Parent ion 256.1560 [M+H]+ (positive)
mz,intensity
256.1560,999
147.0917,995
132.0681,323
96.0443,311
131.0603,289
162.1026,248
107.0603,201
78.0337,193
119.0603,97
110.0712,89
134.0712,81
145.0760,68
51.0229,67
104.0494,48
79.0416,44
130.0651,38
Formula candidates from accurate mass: C14H17N5 (+1.3 ppm), C10H22FNO5 (+2.0 ppm), C11H18FN5O (-3.2 ppm). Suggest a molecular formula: C14H17N5. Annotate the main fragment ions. 147.0917 C9H11N2+; 132.0681 C8H8N2+; 131.0603 C8H7N2+. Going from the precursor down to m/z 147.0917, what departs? C5H7N3. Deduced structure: Cc1cc(NC2CCN(c3ccccn3)C2)ncn1. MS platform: Orbitrap ID-X, MSn scans merged into one pseudo-MS2. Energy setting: stepped or merged NCE 20/40/45/60.
